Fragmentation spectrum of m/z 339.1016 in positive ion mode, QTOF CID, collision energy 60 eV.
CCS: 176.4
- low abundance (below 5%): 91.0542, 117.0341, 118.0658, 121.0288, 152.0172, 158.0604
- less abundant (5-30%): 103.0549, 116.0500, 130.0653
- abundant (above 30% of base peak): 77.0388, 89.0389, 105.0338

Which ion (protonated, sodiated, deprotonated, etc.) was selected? [M+H]+. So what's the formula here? C15H18N2O5S. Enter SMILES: c1(-c2ccccc2)oc(C)nc1S(=O)(=O)NCCC(=O)OCC.
